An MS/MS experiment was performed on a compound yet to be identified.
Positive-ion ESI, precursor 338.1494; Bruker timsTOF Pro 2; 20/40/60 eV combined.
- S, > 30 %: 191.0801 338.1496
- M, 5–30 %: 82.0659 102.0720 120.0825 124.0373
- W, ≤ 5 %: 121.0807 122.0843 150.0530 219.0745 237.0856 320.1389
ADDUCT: [M+H]+
FORMULA: C14H19F4N3O2
GROUPS: amide, alcohol, pyrrolidine, pyrazole, trifluoromethyl
SMILES: c1(C)c(CC(=O)N2CC(F)CC2CO)c(C)nn1CC(F)(F)F
